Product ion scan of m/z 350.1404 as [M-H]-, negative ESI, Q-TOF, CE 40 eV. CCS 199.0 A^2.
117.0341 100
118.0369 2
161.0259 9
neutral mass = 351.1471
candidate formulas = C21H21NO4 (+1.8 ppm), C15H23F2NO6 (-4.7 ppm), C19H18FN5O (-5.3 ppm); 59 CHNOPSFCl formulas within 10 ppm
formula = C21H21NO4
name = {[2-methyl-6-(propan-2-yl)phenyl]carbamoyl}methyl 1-benzofuran-2-carboxylate
smiles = Cc1cccc(C(C)C)c1NC(=O)COC(=O)c1cc2ccccc2o1
